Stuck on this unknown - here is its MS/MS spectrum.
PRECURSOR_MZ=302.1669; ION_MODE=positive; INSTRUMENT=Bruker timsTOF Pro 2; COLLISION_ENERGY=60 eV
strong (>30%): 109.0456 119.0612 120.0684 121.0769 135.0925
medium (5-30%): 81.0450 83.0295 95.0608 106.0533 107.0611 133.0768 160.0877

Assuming [M+H]+, subtracting the adduct gives 302.1669 - 1.0073 = 301.1596 Da for the neutral.
Mass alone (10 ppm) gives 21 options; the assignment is C17H20FN3O, error +1.9 ppm, RDBE 9.
Can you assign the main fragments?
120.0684 C7H8N2+, loss of C10H13FNO
109.0456 C7H6F+, loss of C10H15N3O; fluorobenzyl
95.0608 C5H7N2+, loss of C12H14FNO
81.0450 C4H5N2+, loss of C13H16FNO
The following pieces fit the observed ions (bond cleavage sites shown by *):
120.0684 *C1CCn2ccnc2C1
109.0456 *Cc1cccc(F)c1
Answer: C17H20FN3O, CN(CC1CCn2ccnc2C1)C(=O)Cc1cccc(F)c1
